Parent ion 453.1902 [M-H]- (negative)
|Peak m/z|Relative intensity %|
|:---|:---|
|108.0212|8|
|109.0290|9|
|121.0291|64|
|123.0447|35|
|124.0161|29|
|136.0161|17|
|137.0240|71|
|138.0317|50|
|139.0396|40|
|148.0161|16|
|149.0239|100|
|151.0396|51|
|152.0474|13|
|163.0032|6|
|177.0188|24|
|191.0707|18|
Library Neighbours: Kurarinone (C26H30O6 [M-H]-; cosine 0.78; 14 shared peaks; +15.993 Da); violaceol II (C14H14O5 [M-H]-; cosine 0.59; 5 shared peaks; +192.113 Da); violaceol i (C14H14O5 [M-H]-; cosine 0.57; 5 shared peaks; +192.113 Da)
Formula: C26H30O7
Fragments: 149.0239 C8H5O3-; 137.0240 C7H5O3-; 121.0291 C7H5O2-
Class: Flavans
Np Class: Shikimates and Phenylpropanoids / Flavonoids
Smiles: C=C(C)C(CC=C(C)C)Cc1c(O)cc(OC)c2c1OC(c1ccc(O)cc1O)C(O)C2=O
Name: Kushenol I
Instrument: Orbitrap ID-X
Collision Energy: NCE 60%
